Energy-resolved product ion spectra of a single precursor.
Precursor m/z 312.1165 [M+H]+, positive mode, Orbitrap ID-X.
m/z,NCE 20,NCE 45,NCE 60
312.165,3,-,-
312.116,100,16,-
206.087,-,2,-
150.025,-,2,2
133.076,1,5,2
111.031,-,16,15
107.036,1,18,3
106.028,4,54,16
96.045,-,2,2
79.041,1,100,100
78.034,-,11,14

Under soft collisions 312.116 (C17H18N3OS+) leads; under hard collisions 79.041 (C5H5N+) leads.
- Neutral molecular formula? C17H17N3OS
- Can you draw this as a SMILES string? CCC1CCc2c(sc(NC(=O)c3ccncc3)c2C#N)C1
- Compound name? N-(3-cyano-6-ethyl-4,5,6,7-tetrahydro-1-benzothiophen-2-yl)pyridine-4-carboxamide
